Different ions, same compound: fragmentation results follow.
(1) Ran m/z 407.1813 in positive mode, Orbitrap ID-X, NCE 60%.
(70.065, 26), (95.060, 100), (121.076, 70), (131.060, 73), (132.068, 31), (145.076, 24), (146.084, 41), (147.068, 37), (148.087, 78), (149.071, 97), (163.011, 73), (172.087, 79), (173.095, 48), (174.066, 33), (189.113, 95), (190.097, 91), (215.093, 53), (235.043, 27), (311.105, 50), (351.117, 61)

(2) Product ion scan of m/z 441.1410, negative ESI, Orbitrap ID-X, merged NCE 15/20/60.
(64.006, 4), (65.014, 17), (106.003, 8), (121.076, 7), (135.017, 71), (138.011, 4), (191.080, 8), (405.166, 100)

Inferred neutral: 406.1740 from 407.1813 as [M+H]+; 406.1716 from 441.1410 as [M+Cl]-
{"formula": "C19H21F3N6O", "smiles": "Cc1cc(C)n(-c2ccc(NC(=O)c3cnn(C(C)(C)C)c3C(F)(F)F)cn2)n1"}
